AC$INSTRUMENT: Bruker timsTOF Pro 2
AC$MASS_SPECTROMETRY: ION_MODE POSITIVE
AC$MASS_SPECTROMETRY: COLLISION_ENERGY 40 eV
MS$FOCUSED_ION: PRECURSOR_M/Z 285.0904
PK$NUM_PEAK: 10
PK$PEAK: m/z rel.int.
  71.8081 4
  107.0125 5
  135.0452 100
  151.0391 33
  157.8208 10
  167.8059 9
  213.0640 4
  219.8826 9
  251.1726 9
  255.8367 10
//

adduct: [M+H]+
formula: C12H16N2O4S
smiles: NC1CCN(S(=O)(=O)c2ccc3c(c2)OCCO3)C1
name: (3S)-1-(2,3-dihydro-1,4-benzodioxine-6-sulfonyl)pyrrolidin-3-amine
